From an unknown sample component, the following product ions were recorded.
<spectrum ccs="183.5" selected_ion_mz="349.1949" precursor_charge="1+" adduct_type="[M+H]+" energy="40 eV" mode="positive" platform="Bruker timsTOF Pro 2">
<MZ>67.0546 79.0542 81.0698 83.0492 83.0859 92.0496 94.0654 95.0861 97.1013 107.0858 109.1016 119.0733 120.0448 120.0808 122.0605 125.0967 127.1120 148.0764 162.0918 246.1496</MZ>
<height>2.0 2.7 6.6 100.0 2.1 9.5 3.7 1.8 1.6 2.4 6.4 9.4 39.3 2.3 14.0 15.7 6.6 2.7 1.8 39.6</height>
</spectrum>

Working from [M+H]+: M = 349.1949 - 1.0073 = 348.1876 Da.
Formula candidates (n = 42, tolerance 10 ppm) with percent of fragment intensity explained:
C19H28N2O2S +1.4 ppm, 100%
C12H25FN8OS +5.8 ppm, 100%
C10H25N10O2P -6.7 ppm, 100%
C19H25FN2O3 +7.8 ppm, 100%
Although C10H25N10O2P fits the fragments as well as C19H28N2O2S does, the formula is C19H28N2O2S (+1.4 ppm, RDBE 7).
My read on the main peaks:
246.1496 C15H20NO2+, loss of C4H9NS
125.0967 C8H13O+, loss of C11H16N2OS
122.0605 C7H8NO+, loss of C12H21NOS
120.0448 C7H6NO+, loss of C12H23NOS
119.0733 C8H9N+, loss of C11H20NO2S
92.0496 C6H6N+, loss of C13H23NO2S
83.0492 C5H7O+, loss of C14H22N2OS
Structural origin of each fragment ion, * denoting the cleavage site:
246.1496 *C(=O)c1cccc(NC(C)CC2CCOCC2)c1
125.0967 *C(C)CC1CCOCC1
122.0605 *Nc1cccc(C(*)=O)c1
120.0448 *Nc1cccc(C(*)=O)c1
Top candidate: N-[1-(oxan-4-yl)propan-2-yl]-3-(thiomorpholine-4-carbonyl)aniline, C19H28N2O2S, SMILES CC(CC1CCOCC1)Nc1cccc(C(=O)N2CCSCC2)c1
